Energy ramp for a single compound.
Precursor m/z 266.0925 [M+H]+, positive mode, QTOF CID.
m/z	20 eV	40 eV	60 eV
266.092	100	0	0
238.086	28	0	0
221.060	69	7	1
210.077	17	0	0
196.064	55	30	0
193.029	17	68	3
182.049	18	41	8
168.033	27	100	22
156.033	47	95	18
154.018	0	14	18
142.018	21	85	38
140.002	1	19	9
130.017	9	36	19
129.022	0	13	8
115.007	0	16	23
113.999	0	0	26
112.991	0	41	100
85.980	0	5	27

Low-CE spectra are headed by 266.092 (C10H13ClN7+); high-CE spectra are headed by 112.991 (C4H2ClN2+).
Fragments	196.064 C9H11ClN3+, 182.049 C8H9ClN3+, 168.033 C7H7ClN3+, 156.033 C6H7ClN3+, 154.018 C6H5ClN3+, 142.018 C5H5ClN3+, 140.002 C5H3ClN3+, 130.017 C4H5ClN3+
Formula	C10H12ClN7
Smiles	N1(c2ncc(Cl)cn2)CCCC(c2nnn[nH]2)C1
